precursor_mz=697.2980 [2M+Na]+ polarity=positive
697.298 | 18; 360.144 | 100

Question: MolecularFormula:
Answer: C18H19N5O2
Question: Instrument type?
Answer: Bruker timsTOF Pro 2
Question: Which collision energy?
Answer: 20 eV
Question: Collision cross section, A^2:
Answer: 247.1
